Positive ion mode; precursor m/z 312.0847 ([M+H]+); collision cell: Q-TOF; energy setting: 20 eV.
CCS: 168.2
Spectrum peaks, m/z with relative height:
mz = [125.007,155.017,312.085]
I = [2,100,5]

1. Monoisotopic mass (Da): 311.0762
2. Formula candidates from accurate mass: C11H11F2N7S (+3.1 ppm), C13H17N3O2S2 (+3.9 ppm), C8H18ClN7S2 (+6.6 ppm), C12H16F3NO3S (-9.2 ppm); 61 CHNOPSFCl formulas within 10 ppm
3. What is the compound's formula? C13H17N3O2S2
4. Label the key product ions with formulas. 155.017 C7H7O2S+
5. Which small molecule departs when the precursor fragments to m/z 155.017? C6H11N3S
6. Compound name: methyl 5-{[(5-tert-butyl-4H-1,2,4-triazol-3-yl)sulfanyl]methyl}thiophene-3-carboxylate
7. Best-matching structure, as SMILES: COC(=O)c1csc(CSc2nnc(C(C)(C)C)[nH]2)c1
